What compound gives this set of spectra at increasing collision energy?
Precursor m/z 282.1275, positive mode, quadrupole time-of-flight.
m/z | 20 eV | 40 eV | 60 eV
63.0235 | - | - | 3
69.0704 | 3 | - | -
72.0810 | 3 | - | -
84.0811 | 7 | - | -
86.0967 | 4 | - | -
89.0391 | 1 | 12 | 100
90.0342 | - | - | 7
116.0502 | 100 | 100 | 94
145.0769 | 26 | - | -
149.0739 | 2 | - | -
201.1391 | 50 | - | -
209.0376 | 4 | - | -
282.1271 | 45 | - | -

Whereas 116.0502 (C8H6N+) is the most intense fragment under gentle conditions, 89.0391 (C7H5+) prevails under harsh ones.
adduct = [M+H]+
fragments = 116.0502 C8H6N+; 89.0391 C7H5+
formula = C13H19N3O2S
smiles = CCCC(N)CNS(=O)(=O)Cc1cccc(C#N)c1
